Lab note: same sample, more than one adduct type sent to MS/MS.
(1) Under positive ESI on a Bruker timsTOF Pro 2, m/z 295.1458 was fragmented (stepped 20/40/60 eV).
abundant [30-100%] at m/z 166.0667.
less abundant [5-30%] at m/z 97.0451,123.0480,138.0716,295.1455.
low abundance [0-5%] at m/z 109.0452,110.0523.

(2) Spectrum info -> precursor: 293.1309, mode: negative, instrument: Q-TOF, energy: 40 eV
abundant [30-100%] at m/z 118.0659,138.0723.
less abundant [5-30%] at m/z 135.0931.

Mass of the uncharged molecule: 294.1385 from 295.1458 as [M+H]+, 294.1382 from 293.1309 as [M-H]-.
State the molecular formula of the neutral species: C15H19FN2O3. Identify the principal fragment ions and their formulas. from the [M-H]- precursor, 138.0723 C8H9FN-; 135.0931 C8H11N2-; 118.0659 C8H8N-. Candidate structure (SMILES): c1(F)cc(N(C)C)ccc1C(=O)N1CC(C)C(C(=O)O)C1.
